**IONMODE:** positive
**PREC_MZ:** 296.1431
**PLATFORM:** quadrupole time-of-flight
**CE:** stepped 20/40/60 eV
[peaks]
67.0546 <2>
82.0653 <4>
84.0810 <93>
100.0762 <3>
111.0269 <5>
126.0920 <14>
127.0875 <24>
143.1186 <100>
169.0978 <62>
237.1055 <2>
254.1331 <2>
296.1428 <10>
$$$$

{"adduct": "[M+H]+", "diagnostic_ions": "84.0810 = tetrahydropyridinium (piperidine type)", "formula": "C14H21N3O2S", "smiles": "CC(=O)NC1CCCN(C(=O)NCCc2ccsc2)C1"}
